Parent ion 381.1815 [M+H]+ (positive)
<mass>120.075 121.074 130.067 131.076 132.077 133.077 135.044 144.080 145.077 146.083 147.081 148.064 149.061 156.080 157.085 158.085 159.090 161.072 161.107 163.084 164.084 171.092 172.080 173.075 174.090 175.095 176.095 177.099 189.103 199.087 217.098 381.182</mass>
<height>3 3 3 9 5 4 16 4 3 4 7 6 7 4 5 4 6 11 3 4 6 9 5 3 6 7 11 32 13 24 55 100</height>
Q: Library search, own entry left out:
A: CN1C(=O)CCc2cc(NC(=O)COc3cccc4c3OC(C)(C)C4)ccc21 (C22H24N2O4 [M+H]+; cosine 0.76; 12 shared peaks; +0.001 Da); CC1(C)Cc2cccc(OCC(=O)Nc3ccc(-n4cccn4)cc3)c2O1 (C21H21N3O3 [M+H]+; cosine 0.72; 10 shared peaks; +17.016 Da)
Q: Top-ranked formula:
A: C22H24N2O4
Q: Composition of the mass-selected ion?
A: C22H25N2O4+
Q: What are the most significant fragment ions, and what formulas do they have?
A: 217.098 C12H13N2O2+; 199.087 C12H11N2O+; 189.103 C11H13N2O+; 176.095 C10H12N2O+; 171.092 C11H11N2+; 161.072 C9H9N2O+; 147.081 C10H11O+; 135.044 C8H7O2+
Q: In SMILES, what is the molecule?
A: CC1(C)Cc2cccc(OCC(=O)Nc3ccc4c(c3)CCCC(=O)N4)c2O1
Q: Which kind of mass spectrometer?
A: Bruker timsTOF Pro 2
Q: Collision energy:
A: stepped 20/40/60 eV
Q: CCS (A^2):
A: 206.2
